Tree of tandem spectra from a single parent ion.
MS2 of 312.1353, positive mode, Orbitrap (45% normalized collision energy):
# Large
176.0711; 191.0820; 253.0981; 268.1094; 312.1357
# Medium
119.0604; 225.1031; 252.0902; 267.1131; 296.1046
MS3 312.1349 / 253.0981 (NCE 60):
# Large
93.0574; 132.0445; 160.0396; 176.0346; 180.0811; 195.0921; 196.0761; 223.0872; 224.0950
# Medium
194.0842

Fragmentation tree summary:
C17H18N3O3+, minus C2H5NO gives C15H13N2O2+
Ion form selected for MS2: [M+H]+
Identify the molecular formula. C17H17N3O3
Top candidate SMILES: c1c(OC)c(OC)cc2c1C(c1ccc(N)cc1)=NNC(=O)C2
What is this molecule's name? CFM-2
